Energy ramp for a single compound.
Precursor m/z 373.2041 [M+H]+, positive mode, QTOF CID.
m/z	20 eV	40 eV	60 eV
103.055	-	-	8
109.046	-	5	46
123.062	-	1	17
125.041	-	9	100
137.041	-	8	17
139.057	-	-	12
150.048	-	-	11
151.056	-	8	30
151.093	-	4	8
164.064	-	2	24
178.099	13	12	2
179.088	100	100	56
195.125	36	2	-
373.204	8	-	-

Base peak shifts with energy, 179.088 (C11H12FO+) first, then 125.041 (C7H6FO+) at the top of the ramp.
Peak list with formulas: 179.088 C11H12FO+; 151.056 C9H8FO+; 139.057 C8H8FO+; 137.041 C8H6FO+; 125.041 C7H6FO+; 123.062 C8H8F+; 109.046 C7H6F+. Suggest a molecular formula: C20H25FN4O2. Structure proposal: CC1(C)CC(NC(=O)N2CCC(c3cn[nH]c3)CC2)c2ccc(F)cc2O1.
